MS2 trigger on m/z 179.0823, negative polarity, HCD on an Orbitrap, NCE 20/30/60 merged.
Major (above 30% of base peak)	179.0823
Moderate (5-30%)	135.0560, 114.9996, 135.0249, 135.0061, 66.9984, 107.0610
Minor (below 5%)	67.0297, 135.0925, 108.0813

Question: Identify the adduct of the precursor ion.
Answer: [M-H]-
Question: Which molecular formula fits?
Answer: C9H12N2O2
Question: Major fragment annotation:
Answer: 135.0560 C7H7N2O-, 107.0610 C6H7N2-, 67.0297 C3H3N2-
Question: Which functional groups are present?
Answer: carboxylic acid; pyrazole
Question: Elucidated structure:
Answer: CC(C(=O)O)n1ccc(C2CC2)n1
